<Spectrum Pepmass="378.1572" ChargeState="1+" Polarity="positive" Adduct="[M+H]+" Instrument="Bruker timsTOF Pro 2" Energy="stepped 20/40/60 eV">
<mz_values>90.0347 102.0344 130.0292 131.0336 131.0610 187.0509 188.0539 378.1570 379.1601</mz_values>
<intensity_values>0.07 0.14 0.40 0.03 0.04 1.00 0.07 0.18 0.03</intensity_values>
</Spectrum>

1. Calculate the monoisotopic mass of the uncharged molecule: 377.1488
2. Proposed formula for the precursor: C20H20N5O3+
3. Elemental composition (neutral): C20H19N5O3
4. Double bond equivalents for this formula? 14
5. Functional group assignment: amide, benzene ring, pyridine, piperazine
6. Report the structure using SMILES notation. Cc1noc(-c2ccccc2C(=O)N2CCN(C(=O)c3ccccn3)CC2)n1
